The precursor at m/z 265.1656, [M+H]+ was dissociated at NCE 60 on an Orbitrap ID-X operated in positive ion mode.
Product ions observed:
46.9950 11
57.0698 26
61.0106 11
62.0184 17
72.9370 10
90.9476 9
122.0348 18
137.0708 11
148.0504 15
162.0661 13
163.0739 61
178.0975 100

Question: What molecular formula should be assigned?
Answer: C13H20N4O2
Question: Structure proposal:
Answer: CC(C)(C)c1ncc(NC(=O)N2CCOCC2)cn1
